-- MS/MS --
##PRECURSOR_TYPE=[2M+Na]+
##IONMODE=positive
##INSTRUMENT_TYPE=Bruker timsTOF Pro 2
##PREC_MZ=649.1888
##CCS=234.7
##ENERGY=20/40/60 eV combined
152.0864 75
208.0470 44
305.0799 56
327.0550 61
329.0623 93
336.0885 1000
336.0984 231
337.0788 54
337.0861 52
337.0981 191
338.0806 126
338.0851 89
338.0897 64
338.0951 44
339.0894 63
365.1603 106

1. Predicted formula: C14H17ClFN3O2
2. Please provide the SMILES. O=C(NCc1ccc(F)c(Cl)c1)NC1CCCCNC1=O
